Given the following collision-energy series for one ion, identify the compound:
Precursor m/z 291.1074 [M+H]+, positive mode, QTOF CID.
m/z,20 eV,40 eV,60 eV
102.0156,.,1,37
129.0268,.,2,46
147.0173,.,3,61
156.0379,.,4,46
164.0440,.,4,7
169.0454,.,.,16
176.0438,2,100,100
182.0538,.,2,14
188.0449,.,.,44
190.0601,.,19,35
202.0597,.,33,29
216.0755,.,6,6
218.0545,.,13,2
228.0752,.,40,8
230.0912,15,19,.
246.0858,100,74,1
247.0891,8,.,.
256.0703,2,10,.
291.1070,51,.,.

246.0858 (C10H11F3N3O+) dominates at low energy and 176.0438 (C6H5F3N3+) at high energy.
{"fragments": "246.0858 C10H11F3N3O+, 230.0912 C10H11F3N3+, 228.0752 C10H9F3N3+, 218.0545 C8H7F3N3O+, 202.0597 C8H7F3N3+, 190.0601 C9H8N3O2+, 188.0449 C9H6N3O2+, 176.0438 C6H5F3N3+", "formula": "C11H13F3N4O2", "smiles": "NC(=O)C1(O)CCCN(c2nccc(C(F)(F)F)n2)C1"}
